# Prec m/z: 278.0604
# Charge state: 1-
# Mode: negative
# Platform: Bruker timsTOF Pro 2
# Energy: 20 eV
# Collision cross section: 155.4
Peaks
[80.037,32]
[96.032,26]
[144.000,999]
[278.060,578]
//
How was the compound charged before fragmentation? [M-H]-
Which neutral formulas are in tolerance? C12H13N3O3S (-0.3 ppm), C9H17ClF3NOS (+1.9 ppm), C6H15F2N3O5S (-8.5 ppm); 40 CHNOPSFCl formulas within 10 ppm
Best-fit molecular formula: C12H13N3O3S
Annotated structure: S(=O)(=O)(c1cn[nH]c1C)N1CCOc2ccccc21
What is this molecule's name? 4-[(5-methyl-1H-pyrazol-4-yl)sulfonyl]-3,4-dihydro-2H-1,4-benzoxazine
